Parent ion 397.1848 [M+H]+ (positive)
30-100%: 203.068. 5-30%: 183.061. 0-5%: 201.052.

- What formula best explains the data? C22H22F2N4O
- Functional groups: tertiary amine; benzene ring; piperazine; aryl fluoride
- Proposed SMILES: Fc1ccc(C(c2ccc(F)cc2)N2CCN(c3nnc(C4CC4)o3)CC2)cc1
- Instrument: Bruker timsTOF Pro 2
- CE: 40 eV
- Collision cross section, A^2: 203.3
